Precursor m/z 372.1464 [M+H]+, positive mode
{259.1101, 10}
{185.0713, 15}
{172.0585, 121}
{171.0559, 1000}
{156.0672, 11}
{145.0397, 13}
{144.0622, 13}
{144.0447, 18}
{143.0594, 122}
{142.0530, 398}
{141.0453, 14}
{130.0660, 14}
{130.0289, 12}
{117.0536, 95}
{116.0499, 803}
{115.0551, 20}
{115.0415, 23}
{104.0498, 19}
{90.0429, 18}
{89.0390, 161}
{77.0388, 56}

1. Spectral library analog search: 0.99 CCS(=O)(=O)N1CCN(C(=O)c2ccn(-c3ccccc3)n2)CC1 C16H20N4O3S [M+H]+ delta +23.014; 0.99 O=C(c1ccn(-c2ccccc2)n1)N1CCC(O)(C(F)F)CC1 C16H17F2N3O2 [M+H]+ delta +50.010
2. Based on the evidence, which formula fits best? C21H17N5O2
3. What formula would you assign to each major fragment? 171.0559 C10H7N2O+, 142.0530 C9H6N2+, 116.0499 C8H6N+, 89.0390 C7H5+, 77.0388 C6H5+
4. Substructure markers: 77.0388 = phenyl
5. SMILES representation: Cc1cc(Oc2ncccn2)ccc1NC(=O)c1ccn(-c2ccccc2)n1
6. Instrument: Bruker timsTOF Pro 2
7. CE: 60 eV
8. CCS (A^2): 199.5
